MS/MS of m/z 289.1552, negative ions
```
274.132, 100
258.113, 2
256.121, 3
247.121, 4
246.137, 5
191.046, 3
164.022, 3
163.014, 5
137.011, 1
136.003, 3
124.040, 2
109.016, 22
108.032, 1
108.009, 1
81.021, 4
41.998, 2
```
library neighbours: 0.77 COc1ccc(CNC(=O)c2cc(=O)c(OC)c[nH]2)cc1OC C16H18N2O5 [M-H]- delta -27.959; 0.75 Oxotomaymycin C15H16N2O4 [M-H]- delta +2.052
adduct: [M-H]-
candidate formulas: C16H22N2O3 (-2.0 ppm), C11H22F4N2O2 (+2.5 ppm), C9H22N8OS (-4.3 ppm); 8 CHNOPSFCl formulas within 5 ppm
formula: C16H22N2O3
fragments: 274.132 C15H18N2O3-, 247.121 C14H17NO3-, 246.137 C14H18N2O2-, 163.014 C7H3N2O3-, 109.016 C5H3NO2-
smiles: COc1c[nH]c(C(=O)NC2CC2C2CCCCC2)cc1=O
instrument: Orbitrap ID-X
collision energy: NCE 45
